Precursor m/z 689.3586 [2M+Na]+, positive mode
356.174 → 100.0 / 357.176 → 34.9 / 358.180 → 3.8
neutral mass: 333.1841
formula: C21H23N3O
instrument: Bruker timsTOF Pro 2
collision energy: 60 eV
ccs: 278.4
